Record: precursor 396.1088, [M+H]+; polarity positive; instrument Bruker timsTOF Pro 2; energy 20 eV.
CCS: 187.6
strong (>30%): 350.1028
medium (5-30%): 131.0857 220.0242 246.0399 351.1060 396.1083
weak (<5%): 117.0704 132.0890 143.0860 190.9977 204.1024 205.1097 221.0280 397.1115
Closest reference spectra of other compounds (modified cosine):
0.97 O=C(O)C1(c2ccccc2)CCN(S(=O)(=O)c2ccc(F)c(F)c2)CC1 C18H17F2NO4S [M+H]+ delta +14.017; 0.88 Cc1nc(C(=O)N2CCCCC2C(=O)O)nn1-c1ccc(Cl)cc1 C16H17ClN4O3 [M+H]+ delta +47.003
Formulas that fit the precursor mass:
C20H15F2N5S (-0.3 ppm), C13H27ClFNO5S2 (+3.0 ppm), C19H19F2NO4S (+3.1 ppm), C14H20ClF2N5O2S (+5.3 ppm), C15H22FNO8S (-8.8 ppm); 167 CHNOPSFCl formulas within 10 ppm
Give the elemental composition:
C19H19F2NO4S
Q: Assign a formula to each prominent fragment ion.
350.1028 C18H18F2NO2S+; 220.0242 C8H8F2NO2S+; 131.0857 C10H11+
Losses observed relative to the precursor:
CH2O2 (formic acid (or H2O + CO)) to 350.1028
Structure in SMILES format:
Cc1ccc(S(=O)(=O)N2CCC(C(=O)O)(c3ccccc3)CC2)c(F)c1F
Record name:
1-(2,3-difluoro-4-methylbenzenesulfonyl)-4-phenylpiperidine-4-carboxylic acid
